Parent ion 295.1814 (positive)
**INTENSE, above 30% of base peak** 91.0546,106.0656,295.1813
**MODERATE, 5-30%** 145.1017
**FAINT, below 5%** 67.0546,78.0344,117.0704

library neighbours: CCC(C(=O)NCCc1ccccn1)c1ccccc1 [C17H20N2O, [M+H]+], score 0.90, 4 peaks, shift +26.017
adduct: [M+H]+
formula: C19H22N2O
fragments: 145.1017 C11H13+; 106.0656 C7H8N+; 91.0546 C7H7+; 67.0546 C5H7+
smiles: O=C(NCCc1ccccn1)C1(Cc2ccccc2)CCC1
name: 1-benzyl-N-[2-(pyridin-2-yl)ethyl]cyclobutane-1-carboxamide
instrument: Bruker timsTOF Pro 2
collision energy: 20/40/60 eV combined
ccs: 167.5
